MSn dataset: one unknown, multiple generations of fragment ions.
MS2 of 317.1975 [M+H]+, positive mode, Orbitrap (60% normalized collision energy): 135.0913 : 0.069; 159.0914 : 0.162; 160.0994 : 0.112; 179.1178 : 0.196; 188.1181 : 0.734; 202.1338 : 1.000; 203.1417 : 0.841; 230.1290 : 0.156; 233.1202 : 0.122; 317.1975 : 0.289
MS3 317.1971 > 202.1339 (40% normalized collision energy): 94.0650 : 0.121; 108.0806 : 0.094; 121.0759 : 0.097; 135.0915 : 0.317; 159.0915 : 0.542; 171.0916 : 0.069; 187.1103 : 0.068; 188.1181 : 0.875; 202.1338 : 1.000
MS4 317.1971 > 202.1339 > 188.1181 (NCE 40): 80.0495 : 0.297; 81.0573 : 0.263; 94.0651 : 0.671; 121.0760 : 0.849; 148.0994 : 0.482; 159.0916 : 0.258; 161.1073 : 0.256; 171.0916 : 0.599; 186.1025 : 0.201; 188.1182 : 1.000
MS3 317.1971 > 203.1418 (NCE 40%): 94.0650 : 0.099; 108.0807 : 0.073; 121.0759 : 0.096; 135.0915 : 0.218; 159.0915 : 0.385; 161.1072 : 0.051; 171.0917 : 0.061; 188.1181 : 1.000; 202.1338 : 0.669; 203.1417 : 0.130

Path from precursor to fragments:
C17H25N4O2+ -(C5H9NO2)-> C12H16N3+ -(CH2)-> C11H14N3+
C17H25N4O2+ -(C5H8NO2)-> C12H17N3+
- Formula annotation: C17H24N4O2
- Structure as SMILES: CN(CC(=O)N1CCOCC1)c1nc(C2CC2)nc2c1CCC2
